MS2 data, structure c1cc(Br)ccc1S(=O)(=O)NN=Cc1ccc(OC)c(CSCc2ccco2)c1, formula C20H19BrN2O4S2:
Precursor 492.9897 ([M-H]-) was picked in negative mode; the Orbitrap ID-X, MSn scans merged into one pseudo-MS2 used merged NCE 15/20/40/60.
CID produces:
STRONG:
78.9185, 218.9112
MEDIUM:
96.9292
WEAK:
154.9497, 170.9445
